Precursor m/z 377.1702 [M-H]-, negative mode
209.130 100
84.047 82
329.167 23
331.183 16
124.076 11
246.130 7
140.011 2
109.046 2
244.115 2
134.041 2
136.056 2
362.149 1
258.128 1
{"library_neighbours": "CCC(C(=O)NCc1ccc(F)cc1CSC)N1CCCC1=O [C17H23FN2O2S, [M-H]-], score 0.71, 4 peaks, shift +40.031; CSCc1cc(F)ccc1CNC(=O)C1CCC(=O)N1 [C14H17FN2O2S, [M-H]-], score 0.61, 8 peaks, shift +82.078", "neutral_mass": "378.1777", "formula": "C20H27FN2O2S", "fragments": "331.183 C19H24FN2O2-; 329.167 C19H22FN2O2-; 246.130 C15H17FNO-; 209.130 C11H17N2O2-; 124.076 C7H10NO-; 84.047 C4H6NO-", "smiles": "CSCc1cc(F)ccc1CNC(=O)C1CCCCC1N1CCCC1=O", "instrument": "Bruker timsTOF Pro 2", "collision_energy": "40 eV", "ccs": "187.7"}
